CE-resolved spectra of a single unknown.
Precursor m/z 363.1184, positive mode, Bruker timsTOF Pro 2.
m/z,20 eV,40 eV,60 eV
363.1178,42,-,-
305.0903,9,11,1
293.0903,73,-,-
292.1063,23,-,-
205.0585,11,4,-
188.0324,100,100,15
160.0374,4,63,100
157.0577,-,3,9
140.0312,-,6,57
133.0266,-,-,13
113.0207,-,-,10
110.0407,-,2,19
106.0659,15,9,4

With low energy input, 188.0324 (C8H5F3NO+) is the prominent product ion; with high energy input, 160.0374 (C7H5F3N+) is.
adduct	[M+H]+
fragments	293.0903 C15H12F3N2O+; 205.0585 C8H8F3N2O+; 188.0324 C8H5F3NO+; 160.0374 C7H5F3N+; 140.0312 C7H4F2N+
formula	C16H13F3N6O
smiles	Cc1nc(C(F)(F)F)ccc1C(=O)NC(c1ccccc1)c1nnn[nH]1
